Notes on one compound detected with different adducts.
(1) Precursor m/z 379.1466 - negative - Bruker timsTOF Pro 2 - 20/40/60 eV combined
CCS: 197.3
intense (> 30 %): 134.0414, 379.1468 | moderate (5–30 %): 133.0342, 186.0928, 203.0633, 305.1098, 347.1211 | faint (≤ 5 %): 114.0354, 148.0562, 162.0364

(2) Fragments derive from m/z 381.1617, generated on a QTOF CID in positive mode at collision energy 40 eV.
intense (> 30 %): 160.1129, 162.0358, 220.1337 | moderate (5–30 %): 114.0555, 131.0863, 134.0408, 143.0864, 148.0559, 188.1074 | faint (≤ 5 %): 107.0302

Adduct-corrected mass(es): 380.1539 from 379.1466 as [M-H]-, 380.1544 from 381.1617 as [M+H]+.
From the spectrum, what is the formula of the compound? C22H21FN2O3. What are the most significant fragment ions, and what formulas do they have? from the [M-H]- precursor, 347.1211 C21H16FN2O2-; 203.0633 C11H8FN2O-; 186.0928 C12H12NO-; 134.0414 C8H5FN-; 133.0342 C8H4FN-. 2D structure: COC(=O)C1(c2ccccc2)CCN(C(=O)c2cc3c(F)cccc3[nH]2)CC1.
